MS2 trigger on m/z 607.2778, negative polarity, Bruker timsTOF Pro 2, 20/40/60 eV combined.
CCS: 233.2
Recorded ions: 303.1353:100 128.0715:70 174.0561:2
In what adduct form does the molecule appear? [2M-H]-. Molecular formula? C16H20N2O4. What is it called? 2-[N-cyclopropyl-2-(4-acetamidophenyl)acetamido]propanoic acid. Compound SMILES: CC(=O)Nc1ccc(CC(=O)N(C2CC2)C(C)C(=O)O)cc1.
